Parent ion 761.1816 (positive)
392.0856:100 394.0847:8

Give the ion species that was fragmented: [2M+Na]+. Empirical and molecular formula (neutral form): C16H17F2N3O3S. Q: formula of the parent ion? C32H34F4N6NaO6S2+. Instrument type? Bruker timsTOF Pro 2. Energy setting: 20 eV. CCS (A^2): 253.5.
